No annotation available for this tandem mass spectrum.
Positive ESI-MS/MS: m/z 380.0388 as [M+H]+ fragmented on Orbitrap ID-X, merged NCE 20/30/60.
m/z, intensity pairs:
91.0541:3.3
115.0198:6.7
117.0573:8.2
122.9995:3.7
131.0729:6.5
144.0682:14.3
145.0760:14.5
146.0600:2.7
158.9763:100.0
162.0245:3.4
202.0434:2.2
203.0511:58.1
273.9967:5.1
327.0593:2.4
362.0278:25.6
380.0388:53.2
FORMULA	C17H15Cl2N3OS
SMILES	Cn1c(SCc2c(Cl)cccc2Cl)nnc1C(O)c1ccccc1
